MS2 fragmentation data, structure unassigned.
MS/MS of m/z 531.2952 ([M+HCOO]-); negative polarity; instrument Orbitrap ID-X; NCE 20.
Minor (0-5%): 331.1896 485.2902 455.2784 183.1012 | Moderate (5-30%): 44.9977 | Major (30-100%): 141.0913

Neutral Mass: 486.2981
Precursor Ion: C30H43O8-
Fragments: 331.1896 C20H27O4-, 141.0913 C8H13O2-, 44.9977 CHO2-
Formula: C29H42O6
Rdbe: 9
Class: Pregnane steroids
Groups: ester; ketone; alcohol; steroid-type tetracycle
Smiles: CC12CCC(=O)C=C1CCC1C2C(O)CC2(C)C1CCC2(O)C(=O)COC(=O)CCC1CCCC1
Name: Hydrocortisone cypionate
